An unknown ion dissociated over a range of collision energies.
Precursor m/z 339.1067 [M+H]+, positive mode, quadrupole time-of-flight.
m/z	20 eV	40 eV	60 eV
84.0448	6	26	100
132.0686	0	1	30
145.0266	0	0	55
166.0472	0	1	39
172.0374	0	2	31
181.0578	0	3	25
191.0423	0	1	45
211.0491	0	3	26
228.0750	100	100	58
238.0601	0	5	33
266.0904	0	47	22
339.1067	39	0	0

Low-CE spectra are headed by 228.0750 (C10H9F3N3+); high-CE spectra are headed by 84.0448 (C4H6NO+).
Formula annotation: C15H13F3N4O2
Predicted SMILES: O=C1CCC(C(=O)Nc2ccn(-c3cccc(C(F)(F)F)c3)n2)N1
